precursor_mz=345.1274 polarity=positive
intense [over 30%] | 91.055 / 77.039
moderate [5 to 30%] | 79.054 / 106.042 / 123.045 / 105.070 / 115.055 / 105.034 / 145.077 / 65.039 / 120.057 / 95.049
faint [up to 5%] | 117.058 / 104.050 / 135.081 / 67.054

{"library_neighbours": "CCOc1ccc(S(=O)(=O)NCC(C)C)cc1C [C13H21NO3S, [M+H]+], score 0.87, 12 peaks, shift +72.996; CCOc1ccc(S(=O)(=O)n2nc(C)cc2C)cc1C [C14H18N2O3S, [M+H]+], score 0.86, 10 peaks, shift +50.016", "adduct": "[M+H]+", "candidate_formulas": "C16H14F2N6O (+1.2 ppm), C18H20N2O3S (+1.9 ppm), C15H24ClF3OS (+3.7 ppm), C9H19F2N6O4P (+8.1 ppm); 81 CHNOPSFCl formulas within 10 ppm", "formula": "C18H20N2O3S", "fragments": "106.042 C7H6O+, 105.070 C8H9+, 91.055 C7H7+, 79.054 C6H7+, 77.039 C6H5+", "diagnostic_ions": "77.039 = phenyl", "smiles": "c1(C2=NCCN2S(=O)(=O)c2ccc(OCC)c(C)c2)ccccc1", "instrument": "Bruker timsTOF Pro 2", "collision_energy": "60 eV", "ccs": "178.4"}
